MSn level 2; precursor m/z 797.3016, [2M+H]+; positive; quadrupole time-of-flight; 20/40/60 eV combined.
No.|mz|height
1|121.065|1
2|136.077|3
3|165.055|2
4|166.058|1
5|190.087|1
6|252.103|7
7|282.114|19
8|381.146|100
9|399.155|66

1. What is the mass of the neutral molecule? 398.1478
2. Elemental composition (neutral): C21H22N2O6
3. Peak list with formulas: 399.155 C21H23N2O6+, 136.077 C8H10NO+
4. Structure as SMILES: C(NC(=O)C1CC(=O)N(c2ccc(OC)cc2)C1)c1ccc(OC)c(C(=O)O)c1
